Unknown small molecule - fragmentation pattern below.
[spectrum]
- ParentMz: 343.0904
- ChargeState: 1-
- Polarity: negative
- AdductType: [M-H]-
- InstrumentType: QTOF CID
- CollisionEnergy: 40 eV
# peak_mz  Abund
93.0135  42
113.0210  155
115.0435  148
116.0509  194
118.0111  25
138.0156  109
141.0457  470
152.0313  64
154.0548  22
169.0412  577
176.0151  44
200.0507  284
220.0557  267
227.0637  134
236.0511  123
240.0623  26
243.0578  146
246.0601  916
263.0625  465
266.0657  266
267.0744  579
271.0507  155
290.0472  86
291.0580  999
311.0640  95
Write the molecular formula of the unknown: C18H14F2N2O3
Resolved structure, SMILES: COC(=O)C(NC(=O)c1cccc2[nH]ccc12)c1cc(F)ccc1F
